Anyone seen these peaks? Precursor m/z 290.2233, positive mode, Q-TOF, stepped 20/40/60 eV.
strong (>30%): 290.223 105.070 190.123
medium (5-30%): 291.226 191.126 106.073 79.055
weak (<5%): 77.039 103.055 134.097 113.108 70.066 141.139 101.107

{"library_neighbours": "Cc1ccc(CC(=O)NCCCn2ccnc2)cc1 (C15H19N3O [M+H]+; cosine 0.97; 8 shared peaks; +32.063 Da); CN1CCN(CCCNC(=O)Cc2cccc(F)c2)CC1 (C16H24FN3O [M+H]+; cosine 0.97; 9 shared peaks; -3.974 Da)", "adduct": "[M+H]+", "candidate_formulas": "C14H28FN3O2 (-1.8 ppm), C17H27N3O (+2.1 ppm), C15H32NO2P (-3.6 ppm), C16H32ClNO (-4.2 ppm), C10H24FN9 (+7.4 ppm); 6 CHNOPSFCl formulas within 10 ppm", "formula": "C17H27N3O", "fragments": "190.123 C12H16NO+; 134.097 C9H12N+; 105.070 C8H9+; 103.055 C8H7+; 79.055 C6H7+; 77.039 C6H5+", "rdbe": "6", "smiles": "Cc1ccccc1CC(=O)NCCCN1CCN(C)CC1"}
